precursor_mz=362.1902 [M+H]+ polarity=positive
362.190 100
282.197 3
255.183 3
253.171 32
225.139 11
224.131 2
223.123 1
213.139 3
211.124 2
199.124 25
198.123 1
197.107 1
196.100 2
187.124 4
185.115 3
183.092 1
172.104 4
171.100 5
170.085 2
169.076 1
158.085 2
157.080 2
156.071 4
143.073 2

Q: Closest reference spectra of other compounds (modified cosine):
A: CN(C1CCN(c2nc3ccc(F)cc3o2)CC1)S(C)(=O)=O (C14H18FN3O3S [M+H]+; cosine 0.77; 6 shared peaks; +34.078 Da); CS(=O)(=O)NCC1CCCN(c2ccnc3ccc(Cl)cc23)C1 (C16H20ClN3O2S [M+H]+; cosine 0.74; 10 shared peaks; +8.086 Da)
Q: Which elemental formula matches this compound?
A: C19H27N3O2S
Q: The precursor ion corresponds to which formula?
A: C19H28N3O2S+
Q: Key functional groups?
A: sulfonamide, benzene ring, pyridine, piperidine
Q: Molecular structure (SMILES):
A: CCCc1ccc2nccc(N3CCCC(CNS(C)(=O)=O)C3)c2c1
Q: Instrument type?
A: Bruker timsTOF Pro 2
Q: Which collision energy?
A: 20/40/60 eV combined
Q: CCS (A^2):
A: 183.8
